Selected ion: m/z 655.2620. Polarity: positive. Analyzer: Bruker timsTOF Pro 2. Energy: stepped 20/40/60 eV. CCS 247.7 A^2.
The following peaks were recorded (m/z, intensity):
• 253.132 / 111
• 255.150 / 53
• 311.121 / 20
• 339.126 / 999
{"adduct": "[2M+Na]+", "formula": "C16H20N4OS", "rdbe": "9", "smiles": "Cc1cc(C)c2c(c1)CN(C(=O)NC(C)c1csnn1)CC2"}
